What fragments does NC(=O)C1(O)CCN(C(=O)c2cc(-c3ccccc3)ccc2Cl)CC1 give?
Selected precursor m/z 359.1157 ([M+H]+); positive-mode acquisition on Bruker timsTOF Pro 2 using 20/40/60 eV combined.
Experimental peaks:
strong (>30%): 152.063 [C12H8+] 215.027 [C13H8ClO+]
medium (5-30%): 187.031 [C12H8Cl+] 359.116 [C19H20ClN2O3+]
weak (<5%): 98.060 [C5H8NO+] 110.060 [C6H8NO+] 127.087 [C6H11N2O+] 314.094 [C18H17ClNO2+]
Collision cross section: 185.8
